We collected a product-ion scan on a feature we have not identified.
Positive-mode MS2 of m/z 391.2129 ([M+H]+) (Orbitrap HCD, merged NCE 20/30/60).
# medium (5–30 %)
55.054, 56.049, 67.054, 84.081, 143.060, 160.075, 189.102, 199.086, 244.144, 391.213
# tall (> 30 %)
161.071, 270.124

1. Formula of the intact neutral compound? C23H26N4O2
2. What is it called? N-(3,5-DIMETHYLPHENYL)-4-(6-METHYL-4-OXO-3,4-DIHYDROQUINAZOLIN-3-YL)PIPERIDINE-1-CARBOXAMIDE
3. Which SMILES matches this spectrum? Cc1cc(C)cc(NC(=O)N2CCC(n3cnc4ccc(C)cc4c3=O)CC2)c1
